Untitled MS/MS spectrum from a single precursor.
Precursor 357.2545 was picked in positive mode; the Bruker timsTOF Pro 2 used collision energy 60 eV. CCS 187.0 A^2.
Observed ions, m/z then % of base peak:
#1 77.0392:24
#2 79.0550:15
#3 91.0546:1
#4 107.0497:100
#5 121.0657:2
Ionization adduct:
[M+H]+
What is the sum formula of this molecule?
C22H32N2O2
Deduced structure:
O=C1CCCCN1C1CCN(Cc2ccccc2OC2CCCC2)CC1
